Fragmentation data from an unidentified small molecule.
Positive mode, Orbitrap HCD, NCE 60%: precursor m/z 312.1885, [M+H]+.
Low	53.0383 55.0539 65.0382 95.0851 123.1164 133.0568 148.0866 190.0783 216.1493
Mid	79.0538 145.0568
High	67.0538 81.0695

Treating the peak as [M+H]+ leaves a neutral of 312.1885 - 1.0073 = 311.1812 Da.
5 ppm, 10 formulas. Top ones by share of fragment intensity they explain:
C16H23F2N3O +1.0 ppm, 100%
C11H21N9O2 -1.9 ppm, 84%
C19H22FN3 +4.7 ppm, 85%
C19H22FN3 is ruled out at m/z 145.0568, a fragment that C16H23F2N3O explains as C6H7F2N2+.
Of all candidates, C16H23F2N3O explains the product ions best (+1.0 ppm, RDBE 6).
Reading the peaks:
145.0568 C6H7F2N2+, loss of C10H17NO
123.1164 C9H15+, loss of C7H9F2N3O
81.0695 C6H9+, loss of C10H15F2N3O
79.0538 C6H7+, loss of C10H17F2N3O
67.0538 C5H7+, loss of C11H17F2N3O
Structural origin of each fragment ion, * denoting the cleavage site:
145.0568 *Cn1nc(C(F)F)cc1C
123.1164 *C(C)C1CC2CCC1C2
81.0695 *CC1CCC(*)C1
79.0538 *CC1CCC(*)C1
Formula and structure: C16H23F2N3O; Cc1cc(C(F)F)nn1CC(=O)NC(C)C1CC2CCC1C2
A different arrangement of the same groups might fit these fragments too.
